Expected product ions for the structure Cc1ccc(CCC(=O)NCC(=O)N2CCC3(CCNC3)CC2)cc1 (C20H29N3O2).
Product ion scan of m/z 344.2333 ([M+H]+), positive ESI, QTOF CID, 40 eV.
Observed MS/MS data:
mz,intensity,formula
105.070,11,C8H9+
119.086,11,C9H11+
124.113,21,C8H14N+
141.139,100,C8H17N2+
147.081,15,C10H11O+
198.161,20,C10H20N3O+
